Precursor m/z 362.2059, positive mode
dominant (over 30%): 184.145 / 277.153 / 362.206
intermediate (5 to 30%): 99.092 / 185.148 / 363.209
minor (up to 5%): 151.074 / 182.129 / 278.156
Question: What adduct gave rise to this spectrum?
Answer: [M+H]+
Question: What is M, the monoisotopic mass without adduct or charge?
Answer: 361.1977
Question: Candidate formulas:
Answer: C14H27F4N3O3 (-0.6 ppm), C13H28N7O3P (-1.4 ppm), C17H26F3N3O2 (+2.5 ppm); 39 CHNOPSFCl formulas within 10 ppm
Question: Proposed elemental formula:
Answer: C17H26F3N3O2
Question: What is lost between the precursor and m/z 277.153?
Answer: C4H7NO
Question: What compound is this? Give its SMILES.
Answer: O=C(CN1CCN(C(=O)C2CCCC(C(F)(F)F)C2)CC1)NCC=C
Question: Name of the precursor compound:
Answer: N-(prop-2-en-1-yl)-2-{4-[3-(trifluoromethyl)cyclohexanecarbonyl]piperazin-1-yl}acetamide
Question: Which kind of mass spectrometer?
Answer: Bruker timsTOF Pro 2
Question: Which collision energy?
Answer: 20 eV
Question: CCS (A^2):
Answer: 195.0
